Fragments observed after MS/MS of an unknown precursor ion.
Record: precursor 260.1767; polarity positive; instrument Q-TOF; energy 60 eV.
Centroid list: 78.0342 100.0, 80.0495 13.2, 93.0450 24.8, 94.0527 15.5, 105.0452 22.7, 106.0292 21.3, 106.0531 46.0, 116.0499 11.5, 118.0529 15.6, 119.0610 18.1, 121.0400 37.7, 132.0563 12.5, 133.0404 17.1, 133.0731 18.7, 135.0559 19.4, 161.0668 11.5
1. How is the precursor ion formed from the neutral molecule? [M+H]+
2. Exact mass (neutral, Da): 259.1685
3. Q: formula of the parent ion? C15H22N3O+
4. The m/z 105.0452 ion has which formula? C6H5N2+
5. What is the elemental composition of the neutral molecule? C15H21N3O
6. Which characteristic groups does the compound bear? amide, aniline nitrogen, pyridine
7. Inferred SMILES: C=CCNC(=O)c1ccc(N2CCCCCC2)nc1
